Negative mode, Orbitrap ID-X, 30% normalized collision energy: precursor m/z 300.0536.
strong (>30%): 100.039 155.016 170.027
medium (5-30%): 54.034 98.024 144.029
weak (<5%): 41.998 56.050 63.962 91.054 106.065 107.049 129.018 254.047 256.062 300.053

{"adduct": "[M-H]-", "formula": "C12H15NO6S", "smiles": "Cc1ccc(S(=O)(=O)NC(CCC(=O)O)C(=O)O)cc1"}
